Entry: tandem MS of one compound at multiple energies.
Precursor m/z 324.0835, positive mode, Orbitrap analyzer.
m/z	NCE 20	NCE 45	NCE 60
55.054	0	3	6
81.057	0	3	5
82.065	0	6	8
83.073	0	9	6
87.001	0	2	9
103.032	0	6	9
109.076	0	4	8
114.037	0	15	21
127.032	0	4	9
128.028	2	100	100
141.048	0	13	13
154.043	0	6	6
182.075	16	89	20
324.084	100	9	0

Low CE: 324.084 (C14H18N3O2S2+) most intense. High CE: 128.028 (C4H6N3S+) most intense.
{"adduct": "[M+H]+", "formula": "C14H17N3O2S2", "smiles": "Cc1nsc(N2CCC(S(=O)(=O)c3ccccc3)CC2)n1"}
